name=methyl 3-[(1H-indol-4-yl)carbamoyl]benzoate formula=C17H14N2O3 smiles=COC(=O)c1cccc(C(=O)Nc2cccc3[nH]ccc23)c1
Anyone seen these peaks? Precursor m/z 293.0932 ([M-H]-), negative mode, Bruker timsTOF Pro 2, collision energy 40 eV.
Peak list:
157.041 100 C9H5N2O-
120.022 12 C7H4O2-
135.045 10 C8H7O2-
130.053 5
76.031 4 C6H4-
293.094 3 C17H13N2O3-
171.057 3
Ion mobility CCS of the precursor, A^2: 164.8
